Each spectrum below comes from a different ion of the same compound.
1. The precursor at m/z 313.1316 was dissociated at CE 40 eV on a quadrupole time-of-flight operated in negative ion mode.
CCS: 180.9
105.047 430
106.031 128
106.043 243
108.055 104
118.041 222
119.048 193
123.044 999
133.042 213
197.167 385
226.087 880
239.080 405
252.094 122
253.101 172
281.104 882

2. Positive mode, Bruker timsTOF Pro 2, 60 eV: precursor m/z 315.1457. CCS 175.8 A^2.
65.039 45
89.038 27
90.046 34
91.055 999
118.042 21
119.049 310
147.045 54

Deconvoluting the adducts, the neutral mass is 314.1389 from 313.1316 as [M-H]-; 314.1384 from 315.1457 as [M+H]+.
Formula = C16H18N4O3
Fragments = from the [M+H]+ precursor, 147.045 C9H7O2+, 119.049 C8H7O+, 91.055 C7H7+, 90.046 C7H6+, 65.039 C5H5+
Smiles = COC1CN(C(=O)c2ccc3c(c2)COC3)CC1c1c[nH]nn1
